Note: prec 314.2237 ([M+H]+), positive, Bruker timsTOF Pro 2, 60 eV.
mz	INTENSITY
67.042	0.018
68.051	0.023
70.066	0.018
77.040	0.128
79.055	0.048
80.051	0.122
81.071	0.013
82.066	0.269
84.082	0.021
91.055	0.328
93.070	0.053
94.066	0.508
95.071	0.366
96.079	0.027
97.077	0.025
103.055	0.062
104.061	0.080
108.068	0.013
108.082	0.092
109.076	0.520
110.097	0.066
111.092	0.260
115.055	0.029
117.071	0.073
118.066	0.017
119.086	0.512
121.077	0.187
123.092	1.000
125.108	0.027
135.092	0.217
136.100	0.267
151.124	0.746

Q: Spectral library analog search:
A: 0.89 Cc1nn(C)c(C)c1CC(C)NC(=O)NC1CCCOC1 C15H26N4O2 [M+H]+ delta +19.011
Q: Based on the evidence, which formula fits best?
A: C19H27N3O
Q: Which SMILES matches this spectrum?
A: Cc1ccc(C)c(CC(=O)NC(C)Cc2c(C)nn(C)c2C)c1
